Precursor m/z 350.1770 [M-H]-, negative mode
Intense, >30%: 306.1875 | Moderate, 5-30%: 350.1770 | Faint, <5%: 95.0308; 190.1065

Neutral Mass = 351.1846
Formula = C19H26FNO4
Smiles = C(=O)(O)C(c1ccc(F)cc1)N1CCC(OCC2CCCCO2)CC1
Instrument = Bruker timsTOF Pro 2
Collision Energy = 20/40/60 eV combined
Ccs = 197.0
